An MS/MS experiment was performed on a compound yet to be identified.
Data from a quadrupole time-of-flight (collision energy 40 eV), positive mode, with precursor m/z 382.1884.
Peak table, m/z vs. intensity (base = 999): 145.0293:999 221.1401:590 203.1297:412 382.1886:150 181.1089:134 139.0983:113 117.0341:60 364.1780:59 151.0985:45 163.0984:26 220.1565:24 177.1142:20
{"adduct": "[M+H]+", "formula": "C20H23N5O3", "smiles": "CN(C)c1cc(N2CC(O)CC2CNC(=O)c2ccc3ccoc3c2)ncn1"}
